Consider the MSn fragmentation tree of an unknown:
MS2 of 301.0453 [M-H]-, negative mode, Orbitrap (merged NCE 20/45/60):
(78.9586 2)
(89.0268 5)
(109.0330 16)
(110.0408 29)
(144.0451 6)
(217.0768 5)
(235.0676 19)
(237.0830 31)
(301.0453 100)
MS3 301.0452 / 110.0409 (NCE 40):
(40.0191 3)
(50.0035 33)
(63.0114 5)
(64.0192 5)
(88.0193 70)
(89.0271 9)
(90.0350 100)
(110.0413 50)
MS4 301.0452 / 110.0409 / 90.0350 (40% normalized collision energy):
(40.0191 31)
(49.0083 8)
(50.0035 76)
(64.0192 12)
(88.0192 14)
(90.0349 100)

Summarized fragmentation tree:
C15H10FN2O2S-, minus C9H5NO2S gives C6H5FN-, minus FH gives C6H4N-
1. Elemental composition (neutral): C15H11FN2O2S
2. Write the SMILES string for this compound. O=S(=O)(Nc1cccc(F)c1)c1ccc2ncccc2c1
